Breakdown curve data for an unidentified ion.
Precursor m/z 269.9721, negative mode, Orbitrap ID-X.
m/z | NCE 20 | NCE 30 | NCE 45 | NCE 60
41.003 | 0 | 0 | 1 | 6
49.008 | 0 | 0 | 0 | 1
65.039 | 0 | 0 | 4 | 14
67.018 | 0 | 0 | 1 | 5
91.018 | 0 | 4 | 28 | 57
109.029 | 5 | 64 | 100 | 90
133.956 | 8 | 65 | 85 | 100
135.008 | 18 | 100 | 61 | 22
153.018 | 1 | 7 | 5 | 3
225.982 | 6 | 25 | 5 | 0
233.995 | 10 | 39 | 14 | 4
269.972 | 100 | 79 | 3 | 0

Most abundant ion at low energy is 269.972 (C11H6Cl2NO3-); at high energy it is 133.956 (C4H2Cl2N-).
1. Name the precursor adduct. [M-H]-
2. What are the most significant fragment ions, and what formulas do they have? 233.995 C11H5ClNO3-; 225.982 C10H6Cl2NO-; 135.008 C7H3O3-; 133.956 C4H2Cl2N-; 109.029 C6H5O2-; 91.018 C6H3O-; 65.039 C5H5-
3. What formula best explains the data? C11H7Cl2NO3
4. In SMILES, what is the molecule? O=C(c1cc(Cl)c(Cl)[nH]1)c1c(O)cccc1O
5. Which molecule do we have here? Pyoluteorin
6. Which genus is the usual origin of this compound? Pseudomonas
